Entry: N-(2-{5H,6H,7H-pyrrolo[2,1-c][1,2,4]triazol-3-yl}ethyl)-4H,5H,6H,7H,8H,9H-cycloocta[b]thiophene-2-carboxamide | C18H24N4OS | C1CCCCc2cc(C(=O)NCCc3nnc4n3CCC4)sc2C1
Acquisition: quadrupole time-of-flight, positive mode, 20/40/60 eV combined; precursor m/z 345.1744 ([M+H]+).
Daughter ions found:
productMz <- c(108.056, 125.006, 136.088, 179.094, 193.069, 327.165, 345.175)
rel_int <- c(6, 5, 93, 8, 77, 3, 100)
Collision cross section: 192.0
